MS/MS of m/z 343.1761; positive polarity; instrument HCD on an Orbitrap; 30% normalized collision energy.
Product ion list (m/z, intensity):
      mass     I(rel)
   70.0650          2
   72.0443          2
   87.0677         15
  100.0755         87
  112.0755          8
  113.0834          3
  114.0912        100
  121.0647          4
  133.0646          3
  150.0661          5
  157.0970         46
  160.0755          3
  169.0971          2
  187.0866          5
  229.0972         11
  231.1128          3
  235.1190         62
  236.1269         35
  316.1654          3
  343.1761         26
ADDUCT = [M+H]+
DIAGNOSTIC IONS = 100.0755 = methylene-morpholinium
FORMULA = C18H22N4O3
RDBE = 10
GROUPS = tertiary amine, nitrile, benzene ring, morpholine
SMILES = Cc1ccccc1OCc1nc(C#N)c(NCCN2CCOCC2)o1
NAME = 5-(2-Morpholin-4-yl-ethylamino)-2-o-tolyloxymethyl-oxazole-4-carbonitrile
